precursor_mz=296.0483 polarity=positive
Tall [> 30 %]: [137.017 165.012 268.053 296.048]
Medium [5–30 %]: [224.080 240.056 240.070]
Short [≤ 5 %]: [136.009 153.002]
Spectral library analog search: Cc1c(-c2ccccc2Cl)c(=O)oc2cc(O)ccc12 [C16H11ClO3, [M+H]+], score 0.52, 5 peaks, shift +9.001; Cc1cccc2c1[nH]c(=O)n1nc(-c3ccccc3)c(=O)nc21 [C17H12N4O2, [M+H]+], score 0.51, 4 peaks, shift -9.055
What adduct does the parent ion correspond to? [M+H]+
Possible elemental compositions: C15H9N3O2S (-1.8 ppm), C6H15ClFN3O5S (+1.8 ppm), C7H16ClFNO6P (+7.6 ppm); 58 CHNOPSFCl formulas within 10 ppm
Molecular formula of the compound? C15H9N3O2S
Assigned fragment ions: 268.053 C14H10N3OS+
Which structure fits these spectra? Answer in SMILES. c1cccc(-c2nc3sc(=Cc4ccco4)c(=O)n3n2)c1
Identify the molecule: 5-[(furan-2-yl)methylidene]-2-phenyl-5H,6H-[1,2,4]triazolo[3,2-b][1,3]thiazol-6-one
Instrument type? Bruker timsTOF Pro 2
Which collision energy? 20/40/60 eV combined
CCS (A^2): 161.5
